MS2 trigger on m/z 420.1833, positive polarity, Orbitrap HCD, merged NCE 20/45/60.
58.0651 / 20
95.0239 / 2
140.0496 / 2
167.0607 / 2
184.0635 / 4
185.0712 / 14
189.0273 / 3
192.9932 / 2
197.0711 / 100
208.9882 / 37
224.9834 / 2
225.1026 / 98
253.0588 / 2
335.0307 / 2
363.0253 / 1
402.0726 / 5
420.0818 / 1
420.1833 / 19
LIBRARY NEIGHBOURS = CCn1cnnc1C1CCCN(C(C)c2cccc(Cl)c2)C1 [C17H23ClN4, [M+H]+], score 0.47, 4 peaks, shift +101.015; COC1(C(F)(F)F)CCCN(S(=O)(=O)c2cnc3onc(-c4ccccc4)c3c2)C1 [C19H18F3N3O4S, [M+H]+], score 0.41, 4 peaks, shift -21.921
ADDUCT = [M+H]+
CANDIDATE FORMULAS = C16H30N5O4PS (+1.0 ppm), C25H26ClN3O (-1.0 ppm), C18H25F4N5S (-1.6 ppm), C23H25N5OS (-4.7 ppm); 68 CHNOPSFCl formulas within 5 ppm
FORMULA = C25H26ClN3O
FRAGMENTS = 58.0651 C3H8N+
SMILES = O=c1c2cccn2c2ccccc2n1CCCN1CCC(c2ccc(Cl)cc2)CC1
